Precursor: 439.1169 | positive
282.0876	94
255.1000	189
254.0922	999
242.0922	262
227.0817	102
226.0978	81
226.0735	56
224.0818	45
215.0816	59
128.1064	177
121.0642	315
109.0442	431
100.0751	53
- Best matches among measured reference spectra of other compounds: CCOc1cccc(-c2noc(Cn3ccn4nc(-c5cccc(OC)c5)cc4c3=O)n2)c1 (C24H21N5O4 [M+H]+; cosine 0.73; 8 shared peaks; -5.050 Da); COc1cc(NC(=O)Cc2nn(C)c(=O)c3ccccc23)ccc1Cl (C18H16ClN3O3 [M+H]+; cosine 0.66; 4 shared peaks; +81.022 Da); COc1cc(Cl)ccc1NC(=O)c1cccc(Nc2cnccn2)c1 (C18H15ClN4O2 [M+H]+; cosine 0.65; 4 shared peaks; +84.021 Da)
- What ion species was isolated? [M+H]+
- Candidate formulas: C22H19ClN4O4 (+0.3 ppm), C16H20F2N2O10 (+2.3 ppm), C31H18OS (+4.1 ppm), C19H16FN8O2P (-4.9 ppm); 147 CHNOPSFCl formulas within 5 ppm
- Neutral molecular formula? C22H19ClN4O4
- From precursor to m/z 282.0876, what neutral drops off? C7H8ClNO
- Which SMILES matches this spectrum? COc1ccc(-c2cc3c(=O)n(CC(=O)Nc4cc(Cl)ccc4OC)ccn3n2)cc1
- Which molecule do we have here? N-(5-chloro-2-methoxyphenyl)-2-(2-(4-methoxyphenyl)-4-oxopyrazolo[1,5-a]pyrazin-5(4H)-yl)acetamide
- Which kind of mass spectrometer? Orbitrap ID-X
- Which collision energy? NCE 45%
